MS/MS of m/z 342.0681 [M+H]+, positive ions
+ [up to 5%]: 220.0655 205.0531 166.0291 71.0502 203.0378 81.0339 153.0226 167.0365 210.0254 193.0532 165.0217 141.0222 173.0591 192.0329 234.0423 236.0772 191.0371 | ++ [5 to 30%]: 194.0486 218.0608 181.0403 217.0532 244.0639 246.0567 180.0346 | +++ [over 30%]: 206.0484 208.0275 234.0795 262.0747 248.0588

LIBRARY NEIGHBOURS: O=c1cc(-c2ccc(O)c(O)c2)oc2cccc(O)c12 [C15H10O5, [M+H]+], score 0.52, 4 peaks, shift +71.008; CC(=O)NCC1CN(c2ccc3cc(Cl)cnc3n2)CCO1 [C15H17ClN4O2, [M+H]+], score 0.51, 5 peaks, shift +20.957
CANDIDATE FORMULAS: C10H14F6NO3P (-2.1 ppm), C14H16ClN3O3S (+2.2 ppm), C13H18Cl2FNO4 (+3.3 ppm), C25H8FN (-9.5 ppm); 107 CHNOPSFCl formulas within 10 ppm
FORMULA: C14H16ClN3O3S
FRAGMENTS: 262.0747 C13H13ClN3O+; 248.0588 C12H11ClN3O+; 234.0795 C12H13ClN3+; 208.0275 C9H7ClN3O+; 206.0484 C10H9ClN3+
SMILES: Cn1c(NC(=O)C2(S(C)(=O)=O)CCC2)nc2c(Cl)cccc21
INSTRUMENT: Bruker timsTOF Pro 2
COLLISION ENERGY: 40 eV
CCS: 174.8
